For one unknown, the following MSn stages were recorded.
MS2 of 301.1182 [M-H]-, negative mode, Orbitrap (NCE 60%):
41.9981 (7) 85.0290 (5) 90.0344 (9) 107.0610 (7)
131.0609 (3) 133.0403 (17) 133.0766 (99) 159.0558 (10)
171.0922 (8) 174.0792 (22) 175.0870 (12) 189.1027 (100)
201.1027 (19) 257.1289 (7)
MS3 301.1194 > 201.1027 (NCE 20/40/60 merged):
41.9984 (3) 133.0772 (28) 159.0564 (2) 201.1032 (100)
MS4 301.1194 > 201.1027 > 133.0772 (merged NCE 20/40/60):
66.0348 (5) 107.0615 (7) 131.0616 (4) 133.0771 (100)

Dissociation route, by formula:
C16H17N2O4- -(C4H4O3)-> C12H13N2O- -(C4H4O)-> C8H9N2-
{"formula": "C16H18N2O4", "smiles": "C1CC1(C(=O)O)C(=O)Nc1cccc(N2CCCCC2=O)c1"}
